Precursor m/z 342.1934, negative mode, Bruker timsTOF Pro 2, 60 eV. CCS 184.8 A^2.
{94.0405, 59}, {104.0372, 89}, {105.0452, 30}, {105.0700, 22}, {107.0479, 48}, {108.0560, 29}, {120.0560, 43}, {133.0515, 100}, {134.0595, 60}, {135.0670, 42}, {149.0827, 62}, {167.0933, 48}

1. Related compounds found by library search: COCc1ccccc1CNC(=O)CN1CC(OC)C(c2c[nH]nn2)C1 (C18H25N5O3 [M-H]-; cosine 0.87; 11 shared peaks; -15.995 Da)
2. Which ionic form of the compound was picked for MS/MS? [M-H]-
3. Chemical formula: C18H25N5O2
4. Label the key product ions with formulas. 149.0827 C7H9N4-, 133.0515 C6H5N4-, 104.0372 C6H4N2-
5. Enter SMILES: COC1CN(CC(=O)NCCc2ccccc2C)CC1c1c[nH]nn1
6. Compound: 2-[(3S,4S)-3-methoxy-4-(1H-1,2,3-triazol-4-yl)pyrrolidin-1-yl]-N-[2-(2-methylphenyl)ethyl]acetamide
